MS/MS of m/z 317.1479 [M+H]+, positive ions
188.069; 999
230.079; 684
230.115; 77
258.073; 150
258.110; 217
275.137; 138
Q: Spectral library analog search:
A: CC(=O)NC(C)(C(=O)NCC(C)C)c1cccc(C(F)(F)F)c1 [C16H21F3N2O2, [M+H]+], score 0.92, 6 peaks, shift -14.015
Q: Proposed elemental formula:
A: C15H19F3N2O2
Q: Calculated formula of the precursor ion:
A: C15H20F3N2O2+
Q: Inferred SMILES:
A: CCCNC(=O)C(C)(NC(C)=O)c1cccc(C(F)(F)F)c1
Q: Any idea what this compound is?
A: 2-acetamido-N-propyl-2-[3-(trifluoromethyl)phenyl]propanamide
Q: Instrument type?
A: Bruker timsTOF Pro 2
Q: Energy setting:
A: 20 eV
Q: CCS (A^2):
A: 169.0
